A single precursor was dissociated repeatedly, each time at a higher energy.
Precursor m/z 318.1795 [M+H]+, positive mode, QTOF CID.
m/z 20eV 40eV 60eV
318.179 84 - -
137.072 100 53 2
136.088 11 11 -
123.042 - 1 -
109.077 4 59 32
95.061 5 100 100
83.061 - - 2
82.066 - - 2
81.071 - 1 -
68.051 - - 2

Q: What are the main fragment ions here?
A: 137.072 C7H9N2O+
Q: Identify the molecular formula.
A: C15H22F3N3O
Q: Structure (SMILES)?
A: Cn1ccc(CCC(=O)NC2CCCCC2CC(F)(F)F)n1
Q: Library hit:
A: 3-(1-methyl-1H-pyrazol-3-yl)-N-[(1S,2S)-2-(2,2,2-trifluoroethyl)cyclohexyl]propanamide
